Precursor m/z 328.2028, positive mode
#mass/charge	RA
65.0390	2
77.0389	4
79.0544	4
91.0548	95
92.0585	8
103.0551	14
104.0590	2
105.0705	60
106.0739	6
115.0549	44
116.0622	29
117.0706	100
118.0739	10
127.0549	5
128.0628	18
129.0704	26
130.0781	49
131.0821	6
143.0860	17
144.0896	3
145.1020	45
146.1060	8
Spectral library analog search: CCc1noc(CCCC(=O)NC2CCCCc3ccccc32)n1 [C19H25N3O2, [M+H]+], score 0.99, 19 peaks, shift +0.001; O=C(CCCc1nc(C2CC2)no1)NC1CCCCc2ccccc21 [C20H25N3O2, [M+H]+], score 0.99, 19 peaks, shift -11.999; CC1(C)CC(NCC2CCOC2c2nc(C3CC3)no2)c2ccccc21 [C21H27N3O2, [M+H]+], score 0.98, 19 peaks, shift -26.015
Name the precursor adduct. [M+H]+
Mass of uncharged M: 327.1947
What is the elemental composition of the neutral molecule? C19H25N3O2
Main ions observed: 145.1020 C11H13+, 130.0781 C10H10+, 117.0706 C9H9+, 105.0705 C8H9+, 91.0548 C7H7+
Present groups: amide; benzene ring
Suggested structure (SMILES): c1(CCC(=O)NC2CCCCc3ccccc32)nc(C(C)C)no1
Instrument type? Bruker timsTOF Pro 2
Which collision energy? 60 eV
CCS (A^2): 185.3
